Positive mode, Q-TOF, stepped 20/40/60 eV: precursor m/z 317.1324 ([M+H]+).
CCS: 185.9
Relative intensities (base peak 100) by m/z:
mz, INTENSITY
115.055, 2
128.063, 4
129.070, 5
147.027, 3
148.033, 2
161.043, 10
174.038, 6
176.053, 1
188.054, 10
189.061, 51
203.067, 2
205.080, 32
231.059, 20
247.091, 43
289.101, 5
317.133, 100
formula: C17H20N2O2S
groups: amide; alcohol; benzene ring; thiazole
smiles: C1CC(O)(CC(=O)NCc2ccc(-c3scnc3C)cc2)C1
